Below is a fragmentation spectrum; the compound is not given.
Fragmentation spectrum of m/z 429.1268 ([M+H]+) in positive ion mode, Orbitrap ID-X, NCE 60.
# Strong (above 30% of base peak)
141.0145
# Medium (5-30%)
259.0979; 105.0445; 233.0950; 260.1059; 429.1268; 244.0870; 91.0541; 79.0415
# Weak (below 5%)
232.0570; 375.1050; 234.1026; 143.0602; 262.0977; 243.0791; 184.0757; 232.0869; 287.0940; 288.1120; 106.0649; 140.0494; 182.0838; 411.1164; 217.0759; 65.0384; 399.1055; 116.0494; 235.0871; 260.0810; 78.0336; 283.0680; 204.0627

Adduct [M+H]+ -> M = 429.1268 - 1.0073 = 428.1195 Da
With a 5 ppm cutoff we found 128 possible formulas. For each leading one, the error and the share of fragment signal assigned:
C23H14F2N6O -0.4 ppm, 99%
C17H16N8O6 +0.6 ppm, 99%
C15H18F2N8O3S +1.1 ppm, 97%
C15H16ClF3N10 -1.1 ppm, 97%
C18H20N8OS2 -1.5 ppm, 100%
Tie-break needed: C23H14F2N6O = C18H20N8OS2 on fragment coverage. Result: C23H14F2N6O (-0.4 ppm, RDBE 19).
Annotated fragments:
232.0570 C13H8F2NO+, loss of C10H7N5
141.0145 C7H3F2O+, loss of C16H12N6
Suggested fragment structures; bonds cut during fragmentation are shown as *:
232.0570 *c1cccc(NC(=O)c2c(F)cccc2F)c1
141.0145 *C(=O)c1c(F)cccc1F
Everything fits O=C(Nc1cccc(-c2ccc3nnc(-c4ccncc4)n3n2)c1)c1c(F)cccc1F, a C23H14F2N6O molecule.
